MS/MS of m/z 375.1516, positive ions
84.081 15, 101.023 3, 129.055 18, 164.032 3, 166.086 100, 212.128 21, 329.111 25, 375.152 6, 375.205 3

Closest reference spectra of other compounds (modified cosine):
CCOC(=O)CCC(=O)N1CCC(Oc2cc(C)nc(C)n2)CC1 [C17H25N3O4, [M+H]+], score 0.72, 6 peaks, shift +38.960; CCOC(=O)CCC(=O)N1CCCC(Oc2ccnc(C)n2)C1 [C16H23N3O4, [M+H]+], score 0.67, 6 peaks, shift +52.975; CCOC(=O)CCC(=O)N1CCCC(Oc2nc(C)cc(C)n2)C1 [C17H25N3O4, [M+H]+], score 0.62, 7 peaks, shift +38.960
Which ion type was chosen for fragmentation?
[M+H]+
Formula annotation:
C17H21F3N2O4
Structural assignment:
CCOC(=O)CCC(=O)N1CCC(Oc2ccc(C(F)(F)F)cn2)CC1
Instrument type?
Orbitrap ID-X
Which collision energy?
20% (normalized)
